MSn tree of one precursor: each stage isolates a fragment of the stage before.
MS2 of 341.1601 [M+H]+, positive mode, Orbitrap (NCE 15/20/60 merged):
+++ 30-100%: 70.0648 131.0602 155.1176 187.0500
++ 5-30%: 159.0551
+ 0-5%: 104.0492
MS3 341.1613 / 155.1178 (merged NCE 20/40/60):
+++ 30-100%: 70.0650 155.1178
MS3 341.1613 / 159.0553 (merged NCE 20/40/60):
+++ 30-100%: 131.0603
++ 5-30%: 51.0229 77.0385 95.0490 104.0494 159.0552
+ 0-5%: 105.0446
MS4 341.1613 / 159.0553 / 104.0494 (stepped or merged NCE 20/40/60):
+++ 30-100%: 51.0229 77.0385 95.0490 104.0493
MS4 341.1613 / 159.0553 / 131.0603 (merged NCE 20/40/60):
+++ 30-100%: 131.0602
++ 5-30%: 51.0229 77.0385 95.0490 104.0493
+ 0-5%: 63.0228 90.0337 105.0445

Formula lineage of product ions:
C18H21N4O3+, minus C10H6N2O2 gives C8H15N2O+
C18H21N4O3+, minus C9H14N2O2 gives C9H7N2O+, minus C2HNO gives C7H6N+
C18H21N4O3+, minus C9H14N2O2 gives C9H7N2O+, minus CO gives C8H7N2+
What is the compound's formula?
C18H20N4O3
Any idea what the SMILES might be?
O=C(NC1CC1)C1CCCN1C(=O)Cn1c(=O)cnc2ccccc21
